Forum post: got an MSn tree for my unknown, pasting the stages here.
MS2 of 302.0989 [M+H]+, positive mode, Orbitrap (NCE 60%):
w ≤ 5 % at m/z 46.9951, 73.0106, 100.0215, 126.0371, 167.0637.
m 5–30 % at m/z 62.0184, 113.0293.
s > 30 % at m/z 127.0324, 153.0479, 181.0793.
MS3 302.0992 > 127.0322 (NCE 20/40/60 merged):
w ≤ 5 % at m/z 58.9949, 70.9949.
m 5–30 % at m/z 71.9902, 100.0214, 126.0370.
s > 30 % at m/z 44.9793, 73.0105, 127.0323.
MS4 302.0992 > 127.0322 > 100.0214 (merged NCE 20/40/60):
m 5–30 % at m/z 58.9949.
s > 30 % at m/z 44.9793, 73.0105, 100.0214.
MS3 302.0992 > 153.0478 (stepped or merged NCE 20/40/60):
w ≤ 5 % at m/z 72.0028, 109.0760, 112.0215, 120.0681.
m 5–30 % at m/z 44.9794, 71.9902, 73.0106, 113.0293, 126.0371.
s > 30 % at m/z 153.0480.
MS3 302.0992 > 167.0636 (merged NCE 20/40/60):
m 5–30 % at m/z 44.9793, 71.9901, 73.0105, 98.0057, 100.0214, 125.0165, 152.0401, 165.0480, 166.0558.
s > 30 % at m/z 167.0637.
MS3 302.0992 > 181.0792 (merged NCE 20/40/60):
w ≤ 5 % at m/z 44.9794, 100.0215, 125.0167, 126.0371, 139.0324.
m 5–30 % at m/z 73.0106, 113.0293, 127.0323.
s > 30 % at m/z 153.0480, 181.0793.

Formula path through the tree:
C12H20N3O2S2+ -(C7H13NO2S)-> C5H7N2S+ -(CHN)-> C4H6NS+
C12H20N3O2S2+ -(C5H11NO2S)-> C7H9N2S+
C12H20N3O2S2+ -(C4H9NO2S)-> C8H11N2S+
C12H20N3O2S2+ -(C3H7NO2S)-> C9H13N2S+
Deduce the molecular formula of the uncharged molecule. C12H19N3O2S2
Canonical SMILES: C1C(NS(=O)(=O)C2CC2)CCCN1c1ncc(C)s1
